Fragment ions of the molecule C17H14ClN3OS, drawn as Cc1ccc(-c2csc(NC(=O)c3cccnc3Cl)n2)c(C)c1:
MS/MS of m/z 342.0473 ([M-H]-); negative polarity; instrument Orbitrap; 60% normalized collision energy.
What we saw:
INTENSE: [179.996 161.042 111.995]
MODERATE: [160.035]
FAINT: [146.019 41.998]
